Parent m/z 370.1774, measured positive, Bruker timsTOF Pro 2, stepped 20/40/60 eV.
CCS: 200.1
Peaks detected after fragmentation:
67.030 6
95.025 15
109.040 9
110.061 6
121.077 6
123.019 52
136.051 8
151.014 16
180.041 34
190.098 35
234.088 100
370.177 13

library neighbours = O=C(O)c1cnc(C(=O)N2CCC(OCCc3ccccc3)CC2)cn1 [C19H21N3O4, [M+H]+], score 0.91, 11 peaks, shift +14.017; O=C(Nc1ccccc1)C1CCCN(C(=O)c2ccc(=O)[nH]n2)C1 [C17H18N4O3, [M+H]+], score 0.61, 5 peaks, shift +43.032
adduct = [M+H]+
formula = C20H23N3O4
smiles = CC(C)c1ccc(OC2CCN(C(=O)c3cnc(C(=O)O)cn3)CC2)cc1
